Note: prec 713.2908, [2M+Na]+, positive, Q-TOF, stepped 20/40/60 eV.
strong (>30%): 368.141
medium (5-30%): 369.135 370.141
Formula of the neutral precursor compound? C18H23N3O2S
Double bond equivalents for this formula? 9
